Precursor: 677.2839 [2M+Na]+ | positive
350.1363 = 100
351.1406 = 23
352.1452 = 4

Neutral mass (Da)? 327.1471. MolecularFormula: C19H21NO4. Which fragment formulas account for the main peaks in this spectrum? 350.1363 C19H21NNaO4+. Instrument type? Bruker timsTOF Pro 2. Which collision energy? 40 eV. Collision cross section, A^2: 252.5.
